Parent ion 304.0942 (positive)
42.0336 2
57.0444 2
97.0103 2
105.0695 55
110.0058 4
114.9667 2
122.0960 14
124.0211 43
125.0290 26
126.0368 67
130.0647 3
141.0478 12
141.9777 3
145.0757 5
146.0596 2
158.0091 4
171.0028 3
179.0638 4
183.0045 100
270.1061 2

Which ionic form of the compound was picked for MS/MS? [M+H]+. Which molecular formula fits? C15H17N3S2. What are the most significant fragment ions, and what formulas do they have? 183.0045 C7H7N2S2+; 179.0638 C9H11N2S+; 141.0478 C6H9N2S+; 126.0368 C6H8NS+; 125.0290 C6H7NS+; 124.0211 C6H6NS+; 122.0960 C8H12N+; 105.0695 C8H9+. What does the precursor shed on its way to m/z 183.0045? C8H11N. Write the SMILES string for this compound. CC(=NNC(=S)NCCc1ccccc1)c1cccs1. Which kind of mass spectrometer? Orbitrap ID-X. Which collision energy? 30% (normalized).
